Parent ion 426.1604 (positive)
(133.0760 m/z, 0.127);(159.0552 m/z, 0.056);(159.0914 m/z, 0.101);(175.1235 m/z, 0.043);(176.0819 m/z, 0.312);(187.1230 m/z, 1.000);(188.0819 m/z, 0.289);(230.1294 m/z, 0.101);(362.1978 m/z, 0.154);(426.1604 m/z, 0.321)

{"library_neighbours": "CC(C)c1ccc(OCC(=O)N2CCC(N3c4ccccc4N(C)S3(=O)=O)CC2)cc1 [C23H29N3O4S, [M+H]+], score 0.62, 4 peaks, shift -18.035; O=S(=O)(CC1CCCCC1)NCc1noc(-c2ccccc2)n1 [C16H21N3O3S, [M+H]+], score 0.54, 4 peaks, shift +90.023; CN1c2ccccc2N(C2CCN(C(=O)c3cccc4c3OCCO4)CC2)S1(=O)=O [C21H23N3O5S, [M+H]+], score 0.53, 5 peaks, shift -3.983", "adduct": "[M+H]+", "formula": "C21H23N5O3S", "smiles": "Cc1nc2ccccn2c1C(=O)N1CCC(N2c3ccccc3N(C)S2(=O)=O)CC1", "instrument": "Orbitrap ID-X", "collision_energy": "NCE 20%"}
